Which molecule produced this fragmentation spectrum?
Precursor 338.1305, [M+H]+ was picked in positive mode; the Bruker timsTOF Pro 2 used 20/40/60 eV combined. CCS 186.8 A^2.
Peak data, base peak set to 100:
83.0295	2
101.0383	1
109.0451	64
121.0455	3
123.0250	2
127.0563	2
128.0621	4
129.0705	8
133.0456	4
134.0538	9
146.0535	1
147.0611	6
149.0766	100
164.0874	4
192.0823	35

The [M+H]+ assignment implies a neutral mass of 338.1305 - 1.0073 = 337.1232 Da.
Accurate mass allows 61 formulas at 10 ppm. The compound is C19H16FN3O2 (+1.7 ppm, 13 rings plus double bonds).
Major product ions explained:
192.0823 C11H11FNO+, loss of C8H6N2O
164.0874 C10H11FN+, loss of C9H6N2O2
149.0766 C10H10F+, loss of C9H7N3O2
147.0611 C10H8F+, loss of C9H9N3O2
134.0538 C9H7F+, loss of C10H10N3O2
133.0456 C9H6F+, loss of C10H11N3O2
109.0451 C7H6F+, loss of C12H11N3O2; fluorobenzyl
Parts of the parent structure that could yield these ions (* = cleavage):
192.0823 *C(=O)N1CCC(c2cccc(F)c2)C1
164.0874 *N1CCC(c2cccc(F)c2)C1
149.0766 *CCC(C*)c1cccc(F)c1
147.0611 *CCC(C*)c1cccc(F)c1
ID: c1cc(F)cc(C2CCN(C(=O)C(=O)Nc3cccc(C#N)c3)C2)c1  FORMULA: C19H16FN3O2
